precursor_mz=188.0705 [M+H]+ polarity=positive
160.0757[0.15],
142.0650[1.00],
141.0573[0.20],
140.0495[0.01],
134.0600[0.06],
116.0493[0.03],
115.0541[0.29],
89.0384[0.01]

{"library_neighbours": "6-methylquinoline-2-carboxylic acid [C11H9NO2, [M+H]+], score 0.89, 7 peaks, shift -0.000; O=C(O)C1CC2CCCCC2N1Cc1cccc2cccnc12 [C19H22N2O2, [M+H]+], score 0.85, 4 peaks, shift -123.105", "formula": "C11H9NO2", "neutral_losses": "CO (carbon monoxide) to 160.0757; CH2O2 (formic acid (or H2O + CO)) to 142.0650", "smiles": "O=C(O)Cc1cccc2cccnc12", "name": "Quinolin-8-yl-acetic acid", "instrument": "Orbitrap ID-X", "collision_energy": "NCE 60"}
